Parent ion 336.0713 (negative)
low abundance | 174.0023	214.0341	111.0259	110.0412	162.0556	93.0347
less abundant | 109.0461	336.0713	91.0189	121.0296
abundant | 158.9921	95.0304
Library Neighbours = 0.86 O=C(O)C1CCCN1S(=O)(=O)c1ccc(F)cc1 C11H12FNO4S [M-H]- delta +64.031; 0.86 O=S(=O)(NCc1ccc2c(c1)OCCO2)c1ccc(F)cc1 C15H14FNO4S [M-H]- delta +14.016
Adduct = [M-H]-
Neutral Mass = 337.0784
Candidate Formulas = C16H16FNO4S (+0.5 ppm), C11H12ClN9O2 (-5.0 ppm), C16H19NO3S2 (-6.1 ppm), C13H18Cl2FN3O2 (+7.6 ppm); 79 CHNOPSFCl formulas within 10 ppm
Formula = C16H16FNO4S
Groups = sulfonamide, benzene ring, aryl fluoride
Smiles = CC(C)(NS(=O)(=O)c1cccc(F)c1)c1ccc2c(c1)OCO2
Name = N-[2-(1,3-dioxaindan-5-yl)propan-2-yl]-3-fluorobenzene-1-sulfonamide
Instrument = Bruker timsTOF Pro 2
Collision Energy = 40 eV
Ccs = 173.4
